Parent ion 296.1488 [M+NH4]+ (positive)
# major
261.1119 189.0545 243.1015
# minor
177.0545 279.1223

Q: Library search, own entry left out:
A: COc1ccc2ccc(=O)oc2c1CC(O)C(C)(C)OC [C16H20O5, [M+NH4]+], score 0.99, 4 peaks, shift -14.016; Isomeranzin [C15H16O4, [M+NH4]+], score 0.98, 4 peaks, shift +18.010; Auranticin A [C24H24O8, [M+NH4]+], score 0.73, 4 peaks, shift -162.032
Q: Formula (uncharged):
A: C15H18O5
Q: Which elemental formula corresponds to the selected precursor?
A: C15H22NO5+
Q: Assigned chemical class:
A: Phenylpropanoids and polyketides / Coumarins and derivatives
Q: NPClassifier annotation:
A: Shikimates and Phenylpropanoids / Coumarins / Simple coumarins
Q: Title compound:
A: Meranzin
Q: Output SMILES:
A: COc1ccc2ccc(=O)oc2c1CC(O)C(C)(C)O
Q: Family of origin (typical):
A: Rutaceae
Q: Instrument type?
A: Orbitrap ID-X
Q: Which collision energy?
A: NCE 20
